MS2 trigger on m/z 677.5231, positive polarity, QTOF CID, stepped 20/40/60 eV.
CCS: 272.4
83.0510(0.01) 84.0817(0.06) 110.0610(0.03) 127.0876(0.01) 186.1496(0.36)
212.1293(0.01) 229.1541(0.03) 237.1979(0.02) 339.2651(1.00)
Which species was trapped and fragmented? [2M+H]+. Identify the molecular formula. C19H34N2O3. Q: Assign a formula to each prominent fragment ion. 339.2651 C19H35N2O3+; 229.1541 C11H21N2O3+; 186.1496 C10H20NO2+; 84.0817 C5H10N+. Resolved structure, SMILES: CCC1CCCCC1NC(=O)N1CCC(OCC2CCOC2)CC1.
